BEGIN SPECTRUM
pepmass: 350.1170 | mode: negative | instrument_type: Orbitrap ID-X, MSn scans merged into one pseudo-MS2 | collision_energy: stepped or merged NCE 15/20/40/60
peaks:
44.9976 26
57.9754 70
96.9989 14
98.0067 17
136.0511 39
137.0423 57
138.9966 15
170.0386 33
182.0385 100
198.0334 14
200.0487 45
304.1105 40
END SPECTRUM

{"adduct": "[M+HCOO]-", "formula": "C15H19N3O2S", "smiles": "CNC(=O)Cn1c(CO)cnc1SCc1ccccc1C"}
